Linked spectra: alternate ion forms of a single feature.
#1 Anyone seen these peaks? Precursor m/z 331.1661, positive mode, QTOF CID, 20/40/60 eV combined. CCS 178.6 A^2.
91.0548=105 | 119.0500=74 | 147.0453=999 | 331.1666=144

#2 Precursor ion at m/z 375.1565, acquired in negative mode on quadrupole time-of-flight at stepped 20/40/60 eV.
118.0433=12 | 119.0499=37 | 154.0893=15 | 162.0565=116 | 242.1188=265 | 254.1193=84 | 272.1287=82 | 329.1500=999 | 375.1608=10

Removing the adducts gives 330.1588 from 331.1661 as [M+H]+, 330.1583 from 375.1565 as [M+HCOO]-.
1. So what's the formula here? C18H22N2O4
2. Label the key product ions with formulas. from the [M+H]+ precursor, 147.0453 C9H7O2+, 119.0500 C8H7O+, 91.0548 C7H7+
3. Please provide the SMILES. CNC(=O)C12CCOCC1CN(C(=O)c1ccc3c(c1)CCO3)C2
4. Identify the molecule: (3aR,7aR)-2-(2,3-dihydro-1-benzofuran-5-carbonyl)-N-methyl-octahydropyrano[3,4-c]pyrrole-7a-carboxamide
